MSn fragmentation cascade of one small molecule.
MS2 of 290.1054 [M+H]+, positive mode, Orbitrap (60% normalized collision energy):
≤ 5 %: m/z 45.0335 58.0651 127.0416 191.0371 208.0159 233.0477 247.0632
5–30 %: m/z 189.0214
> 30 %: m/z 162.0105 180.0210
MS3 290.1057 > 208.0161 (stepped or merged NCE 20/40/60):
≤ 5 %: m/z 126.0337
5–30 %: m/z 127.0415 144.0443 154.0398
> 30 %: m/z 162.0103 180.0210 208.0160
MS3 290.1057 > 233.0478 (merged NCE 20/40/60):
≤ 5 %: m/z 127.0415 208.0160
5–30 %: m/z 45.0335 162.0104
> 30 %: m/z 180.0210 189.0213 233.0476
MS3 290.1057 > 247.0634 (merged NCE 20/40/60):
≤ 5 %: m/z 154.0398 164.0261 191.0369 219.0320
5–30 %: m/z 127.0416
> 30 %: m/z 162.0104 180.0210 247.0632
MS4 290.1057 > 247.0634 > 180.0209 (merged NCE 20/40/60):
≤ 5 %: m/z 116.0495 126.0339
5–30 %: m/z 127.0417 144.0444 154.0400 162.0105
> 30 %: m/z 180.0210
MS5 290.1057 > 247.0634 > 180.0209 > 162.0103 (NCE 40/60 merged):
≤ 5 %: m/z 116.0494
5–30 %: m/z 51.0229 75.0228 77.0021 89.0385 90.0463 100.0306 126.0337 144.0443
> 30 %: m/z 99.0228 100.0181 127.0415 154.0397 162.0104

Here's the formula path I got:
C15H17ClN3O+ -(C3H7N)-> C12H10ClN2O+
C15H17ClN3O+ -(C2H5N)-> C13H12ClN2O+
Write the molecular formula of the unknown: C15H16ClN3O
Give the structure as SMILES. CN1CCN(C(=O)c2cc(Cl)c3ccccc3n2)CC1
